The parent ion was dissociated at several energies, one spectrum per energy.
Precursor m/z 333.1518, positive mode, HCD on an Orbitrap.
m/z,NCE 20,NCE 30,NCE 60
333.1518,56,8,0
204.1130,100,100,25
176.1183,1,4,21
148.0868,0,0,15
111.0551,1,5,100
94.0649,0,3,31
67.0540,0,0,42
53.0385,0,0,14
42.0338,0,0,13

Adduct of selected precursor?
[M+H]+
Key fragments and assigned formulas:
204.1130 C11H14N3O+, 176.1183 C10H14N3+, 148.0868 C8H10N3+, 94.0649 C6H8N+, 67.0540 C5H7+, 53.0385 C4H5+, 42.0338 C2H4N+
What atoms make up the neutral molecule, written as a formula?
C17H18F2N4O
Best-matching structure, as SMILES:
Cc1ccc(N2CCCC(C(=O)Nc3ccc(F)cc3F)C2)nn1
